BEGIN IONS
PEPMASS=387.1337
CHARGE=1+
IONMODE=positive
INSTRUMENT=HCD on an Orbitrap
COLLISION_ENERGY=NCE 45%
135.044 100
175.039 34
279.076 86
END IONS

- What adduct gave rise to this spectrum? [M+H]+
- Formulas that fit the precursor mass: C23H18N2O4 (-0.6 ppm), C10H20ClF5N6O2 (+2.0 ppm), C12H20F2N4O8 (+3.9 ppm), C13H24F5O5P (-4.5 ppm); 75 CHNOPSFCl formulas within 5 ppm
- Proposed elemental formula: C23H18N2O4
- Assigned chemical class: Organooxygen compounds
- Enter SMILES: COc1ccc(C(=O)c2oc3cc(NC(=O)c4ccncc4)ccc3c2C)cc1
